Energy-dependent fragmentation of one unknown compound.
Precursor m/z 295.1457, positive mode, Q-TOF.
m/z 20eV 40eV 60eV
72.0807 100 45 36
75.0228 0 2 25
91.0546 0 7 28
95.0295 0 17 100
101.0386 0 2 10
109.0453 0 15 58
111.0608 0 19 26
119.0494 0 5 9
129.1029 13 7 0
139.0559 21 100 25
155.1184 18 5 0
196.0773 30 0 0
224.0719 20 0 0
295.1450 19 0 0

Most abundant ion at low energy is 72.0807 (C4H10N+); at high energy it is 95.0295 (C6H4F+).
ADDUCT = [M+H]+
FORMULA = C15H19FN2O3
SMILES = C(C)(Oc1cccc(F)c1)C(=O)NCC(=O)N1CCCC1
NAME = 2-(3-fluorophenoxy)-N-[2-oxo-2-(pyrrolidin-1-yl)ethyl]propanamide
